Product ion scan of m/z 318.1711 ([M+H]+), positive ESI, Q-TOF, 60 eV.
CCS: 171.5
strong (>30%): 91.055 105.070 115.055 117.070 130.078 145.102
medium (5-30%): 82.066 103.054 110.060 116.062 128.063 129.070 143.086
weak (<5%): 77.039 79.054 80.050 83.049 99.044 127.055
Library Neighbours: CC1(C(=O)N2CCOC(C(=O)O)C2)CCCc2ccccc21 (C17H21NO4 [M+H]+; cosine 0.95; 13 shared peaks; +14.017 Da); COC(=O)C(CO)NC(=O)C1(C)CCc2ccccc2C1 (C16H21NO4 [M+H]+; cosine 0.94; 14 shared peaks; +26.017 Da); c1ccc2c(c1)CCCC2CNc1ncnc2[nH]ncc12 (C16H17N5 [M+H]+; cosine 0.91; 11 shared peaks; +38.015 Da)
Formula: C18H23NO4
Fragments: 145.102 C11H13+, 130.078 C10H10+, 129.070 C10H9+, 117.070 C9H9+, 116.062 C9H8+, 115.055 C9H7+, 105.070 C8H9+, 91.055 C7H7+
Smiles: CC1(C(=O)N2CCC(O)(C(=O)O)CC2)CCCc2ccccc21
